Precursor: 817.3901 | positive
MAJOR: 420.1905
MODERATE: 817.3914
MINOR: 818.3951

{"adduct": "[2M+Na]+", "neutral_mass": "397.2002", "formula": "C22H27N3O4", "fragments": "420.1905 C22H27N3NaO4+", "instrument": "Bruker timsTOF Pro 2", "collision_energy": "20 eV", "ccs": "282.7"}
